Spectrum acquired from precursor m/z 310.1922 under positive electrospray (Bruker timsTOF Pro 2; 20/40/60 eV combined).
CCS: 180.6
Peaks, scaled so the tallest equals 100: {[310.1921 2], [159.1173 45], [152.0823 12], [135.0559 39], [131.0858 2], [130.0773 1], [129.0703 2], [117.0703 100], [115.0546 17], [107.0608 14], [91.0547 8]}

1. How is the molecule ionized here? [M+H]+
2. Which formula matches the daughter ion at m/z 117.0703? C9H9+
3. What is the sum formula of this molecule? C19H23N3O
4. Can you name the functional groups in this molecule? amide; benzene ring
5. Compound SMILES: CC1CCCc2ccccc2C1NC(=O)CCc1cnccn1
